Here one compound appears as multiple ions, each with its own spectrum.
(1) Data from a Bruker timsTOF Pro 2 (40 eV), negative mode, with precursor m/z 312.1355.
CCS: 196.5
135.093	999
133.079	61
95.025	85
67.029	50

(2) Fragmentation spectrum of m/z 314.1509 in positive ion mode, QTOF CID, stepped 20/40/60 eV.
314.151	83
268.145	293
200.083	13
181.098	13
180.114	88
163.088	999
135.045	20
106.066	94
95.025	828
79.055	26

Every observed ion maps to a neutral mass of 313.1428 from 312.1355 as [M-H]-; 313.1436 from 314.1509 as [M+H]+.
Q: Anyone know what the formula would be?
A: C17H19N3O3
Q: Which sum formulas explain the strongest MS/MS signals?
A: from the [M+H]+ precursor, 268.145 C16H18N3O+; 180.114 C9H14N3O+; 163.088 C9H11N2O+; 106.066 C7H8N+; 95.025 C4H3N2O+
Q: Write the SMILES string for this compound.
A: O=C(NC(C(=O)O)c1ccccc1)c1ccn(C2CCCC2)n1
